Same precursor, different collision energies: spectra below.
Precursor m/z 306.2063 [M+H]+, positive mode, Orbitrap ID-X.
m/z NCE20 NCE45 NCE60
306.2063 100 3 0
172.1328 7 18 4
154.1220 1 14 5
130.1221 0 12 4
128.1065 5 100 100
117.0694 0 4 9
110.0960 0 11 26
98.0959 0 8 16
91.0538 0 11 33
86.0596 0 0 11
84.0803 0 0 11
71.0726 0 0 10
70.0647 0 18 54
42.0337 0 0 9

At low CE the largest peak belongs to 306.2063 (C18H28NO3+); by high CE, 128.1065 (C7H14NO+) is largest.
fragments	172.1328 C9H18NO2+, 154.1220 C9H16NO+, 130.1221 C7H16NO+, 128.1065 C7H14NO+, 110.0960 C7H12N+, 98.0959 C6H12N+, 91.0538 C7H7+, 86.0596 C4H8NO+
formula	C18H27NO3
smiles	C=CCc1ccccc1OCC(O)CN1CC(C)OC(C)C1
